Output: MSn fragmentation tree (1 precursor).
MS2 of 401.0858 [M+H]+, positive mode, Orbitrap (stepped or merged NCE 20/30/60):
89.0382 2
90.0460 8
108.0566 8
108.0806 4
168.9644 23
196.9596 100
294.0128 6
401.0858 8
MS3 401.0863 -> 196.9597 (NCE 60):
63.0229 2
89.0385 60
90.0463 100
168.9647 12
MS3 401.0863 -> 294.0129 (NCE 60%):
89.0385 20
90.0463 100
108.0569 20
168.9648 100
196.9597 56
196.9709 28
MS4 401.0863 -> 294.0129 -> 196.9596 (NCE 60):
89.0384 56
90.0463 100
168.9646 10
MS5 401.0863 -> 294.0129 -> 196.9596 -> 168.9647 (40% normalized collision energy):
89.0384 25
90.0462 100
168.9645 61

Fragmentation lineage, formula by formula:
C20H22BrN2O2+ -(C12H16N2O)-> C8H6BrO+
C20H22BrN2O2+ -(C7H9N)-> C13H13BrNO2+ -(C5H7NO)-> C8H6BrO+ -(CO)-> C7H6Br+
formula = C20H21BrN2O2
smiles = Cc1ccc(Br)c(C(=O)N2CCC(C(=O)N(C)c3ccccc3)C2)c1
